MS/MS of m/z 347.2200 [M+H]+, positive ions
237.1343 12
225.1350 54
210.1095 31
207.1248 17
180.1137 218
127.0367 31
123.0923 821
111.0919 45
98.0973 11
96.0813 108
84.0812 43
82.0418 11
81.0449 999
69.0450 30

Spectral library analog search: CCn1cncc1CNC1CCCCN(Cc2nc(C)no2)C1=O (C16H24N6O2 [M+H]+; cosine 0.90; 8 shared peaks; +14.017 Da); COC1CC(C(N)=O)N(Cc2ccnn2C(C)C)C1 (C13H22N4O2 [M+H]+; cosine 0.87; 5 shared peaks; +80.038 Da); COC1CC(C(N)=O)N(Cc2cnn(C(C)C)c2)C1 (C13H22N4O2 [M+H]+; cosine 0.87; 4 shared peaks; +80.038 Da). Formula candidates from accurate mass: C16H31ClN4O2 (-2.4 ppm), C17H26N6O2 (+2.9 ppm), C11H28F2N6O4 (-3.7 ppm), C21H30O4 (-4.9 ppm), C14H27F5N4 (-8.3 ppm); 28 CHNOPSFCl formulas within 10 ppm. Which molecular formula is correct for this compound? C17H26N6O2. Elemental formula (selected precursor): C17H27N6O2+. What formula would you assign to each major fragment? 180.1137 C9H14N3O+, 123.0923 C7H11N2+, 81.0449 C4H5N2+. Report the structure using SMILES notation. Cc1noc(CN2CCCCC(NCc3cncn3C(C)C)C2=O)n1. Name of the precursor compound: 1-[(3-methyl-1,2,4-oxadiazol-5-yl)methyl]-3-({[1-(propan-2-yl)-1H-imidazol-5-yl]methyl}amino)azepan-2-one. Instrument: Bruker timsTOF Pro 2. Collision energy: 40 eV. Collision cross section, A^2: 177.5.
